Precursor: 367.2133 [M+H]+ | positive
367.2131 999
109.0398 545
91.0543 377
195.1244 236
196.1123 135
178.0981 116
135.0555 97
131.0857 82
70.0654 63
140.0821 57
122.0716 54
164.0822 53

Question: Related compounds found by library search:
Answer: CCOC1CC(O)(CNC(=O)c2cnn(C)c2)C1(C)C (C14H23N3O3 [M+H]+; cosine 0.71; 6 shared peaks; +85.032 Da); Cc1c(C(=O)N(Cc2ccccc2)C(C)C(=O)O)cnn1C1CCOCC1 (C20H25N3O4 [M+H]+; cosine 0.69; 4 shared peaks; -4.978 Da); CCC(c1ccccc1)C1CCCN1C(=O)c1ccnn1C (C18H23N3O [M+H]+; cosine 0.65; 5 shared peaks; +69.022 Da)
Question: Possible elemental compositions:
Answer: C18H35FO2S2 (-0.6 ppm), C21H26N4O2 (+1.2 ppm), C18H36ClO3P (-8.3 ppm); 42 CHNOPSFCl formulas within 10 ppm
Question: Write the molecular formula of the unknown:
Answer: C21H26N4O2
Question: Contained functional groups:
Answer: amide, benzene ring, pyrazole
Question: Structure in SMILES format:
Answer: C1C(CC(=O)N2CC(N(C)C(=O)c3cc(C)n[nH]3)C2)C1Cc1ccccc1
Question: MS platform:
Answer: Bruker timsTOF Pro 2
Question: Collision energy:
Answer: stepped 20/40/60 eV
Question: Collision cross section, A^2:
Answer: 186.4
